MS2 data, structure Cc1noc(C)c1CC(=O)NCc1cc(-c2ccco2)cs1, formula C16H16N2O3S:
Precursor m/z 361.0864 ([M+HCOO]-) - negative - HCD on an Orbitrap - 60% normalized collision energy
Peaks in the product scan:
# over 30%
44.9978
# 5 to 30%
149.0064,69.0343
# up to 5%
110.0609
